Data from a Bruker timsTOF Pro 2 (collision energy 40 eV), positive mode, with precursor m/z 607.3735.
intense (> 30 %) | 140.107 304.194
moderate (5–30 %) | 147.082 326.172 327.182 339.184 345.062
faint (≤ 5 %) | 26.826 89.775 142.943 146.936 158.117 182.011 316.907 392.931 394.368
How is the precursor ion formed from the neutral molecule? [2M+H]+. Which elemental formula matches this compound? C18H25NO3. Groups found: carboxylic acid; amide; benzene ring; piperidine. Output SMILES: O=C(O)CCC1CCCCN1C(=O)CCCc1ccccc1.
